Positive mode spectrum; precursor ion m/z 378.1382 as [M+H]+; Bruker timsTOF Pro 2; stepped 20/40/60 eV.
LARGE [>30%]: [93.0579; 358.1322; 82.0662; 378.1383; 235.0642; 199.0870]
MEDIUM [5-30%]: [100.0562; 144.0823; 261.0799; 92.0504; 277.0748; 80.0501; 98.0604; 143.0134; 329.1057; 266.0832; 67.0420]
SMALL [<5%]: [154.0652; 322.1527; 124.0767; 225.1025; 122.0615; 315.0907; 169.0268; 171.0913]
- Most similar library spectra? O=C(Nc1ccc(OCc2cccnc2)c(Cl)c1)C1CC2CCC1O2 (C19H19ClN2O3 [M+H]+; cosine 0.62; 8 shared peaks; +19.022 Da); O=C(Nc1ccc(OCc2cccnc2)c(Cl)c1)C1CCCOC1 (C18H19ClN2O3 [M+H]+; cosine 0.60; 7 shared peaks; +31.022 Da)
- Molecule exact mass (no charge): 377.1306
- Formula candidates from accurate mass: C19H21ClFN3O2 (+0.8 ppm), C9H19ClF3N9O2 (+1.8 ppm), C10H25FN5O5PS (+3.0 ppm), C17H23N5OS2 (-9.2 ppm); 103 CHNOPSFCl formulas within 10 ppm
- Which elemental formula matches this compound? C19H21ClFN3O2
- Putative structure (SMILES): O=C(CC1CCNCC1F)Nc1ccc(OCc2cccnc2)c(Cl)c1
- Name: N-{3-chloro-4-[(pyridin-3-yl)methoxy]phenyl}-2-(3-fluoropiperidin-4-yl)acetamide
